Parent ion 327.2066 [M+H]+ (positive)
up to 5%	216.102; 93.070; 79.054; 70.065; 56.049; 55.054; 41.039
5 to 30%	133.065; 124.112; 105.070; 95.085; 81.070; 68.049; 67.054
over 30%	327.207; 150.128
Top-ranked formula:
C20H26N2O2
Give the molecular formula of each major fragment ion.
150.128 C10H16N+; 133.065 C9H9O+; 124.112 C8H14N+; 105.070 C8H9+; 95.085 C7H11+; 81.070 C6H9+; 68.049 C4H6N+; 67.054 C5H7+
What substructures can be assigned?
amide; tertiary amine; benzene ring; pyrrolidine
Can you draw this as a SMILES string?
O=C(C1CCc2ccccc2O1)N1CC(N2CC3CCCC3C2)C1
Instrument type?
Orbitrap ID-X, MSn scans merged into one pseudo-MS2
Which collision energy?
stepped or merged NCE 20/30/40/60
